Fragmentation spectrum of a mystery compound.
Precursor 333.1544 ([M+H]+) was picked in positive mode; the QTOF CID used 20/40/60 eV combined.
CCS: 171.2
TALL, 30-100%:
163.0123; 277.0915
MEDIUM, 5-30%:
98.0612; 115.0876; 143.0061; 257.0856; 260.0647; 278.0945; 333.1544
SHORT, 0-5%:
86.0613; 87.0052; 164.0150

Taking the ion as [M+H]+, the neutral mass is 333.1544 - 1.0073 = 332.1471 Da.
The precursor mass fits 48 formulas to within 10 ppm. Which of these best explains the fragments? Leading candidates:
C11H20F4N4O3 -0.1 ppm, 89%
C16H23ClF2N2O +1.3 ppm, 96%
C15H23F2N2O2P +1.8 ppm, 95%
C14H19F3N4O2 +3.4 ppm, 95%
Coverage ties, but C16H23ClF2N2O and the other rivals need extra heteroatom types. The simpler C14H19F3N4O2 is right (+3.4 ppm; RDBE 6).
The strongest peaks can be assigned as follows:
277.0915 C10H12F3N4O2+, loss of butene (C4H8)
260.0647 C10H9F3N3O2+, loss of C4H11N
163.0123 C5H2F3N2O+, loss of C9H18N2O
115.0876 C5H11N2O+, loss of C9H9F3N2O
98.0612 C5H8NO+, loss of C9H12F3N3O
With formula C14H19F3N4O2, the structure that explains the spectrum is C1CC(C(N)=O)CN1C(=O)c1cnn(C(C)(C)C)c1C(F)(F)F.
